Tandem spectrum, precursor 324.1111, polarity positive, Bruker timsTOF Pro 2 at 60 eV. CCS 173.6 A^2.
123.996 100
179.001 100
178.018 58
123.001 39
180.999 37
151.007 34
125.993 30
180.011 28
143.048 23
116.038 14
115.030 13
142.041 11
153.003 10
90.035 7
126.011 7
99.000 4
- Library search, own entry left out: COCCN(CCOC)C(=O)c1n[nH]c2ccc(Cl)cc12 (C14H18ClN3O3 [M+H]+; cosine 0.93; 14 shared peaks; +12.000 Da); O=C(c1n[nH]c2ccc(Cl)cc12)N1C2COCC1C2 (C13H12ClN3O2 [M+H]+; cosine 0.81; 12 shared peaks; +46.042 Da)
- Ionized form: [M+H]+
- If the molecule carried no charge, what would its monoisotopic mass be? 323.1037
- Give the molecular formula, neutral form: C15H18ClN3O3
- Suggested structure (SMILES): C(=O)(NC(C)COC1CCOC1)c1n[nH]c2ccc(Cl)cc12
- Name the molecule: 5-chloro-N-[1-(oxolan-3-yloxy)propan-2-yl]-1H-indazole-3-carboxamide
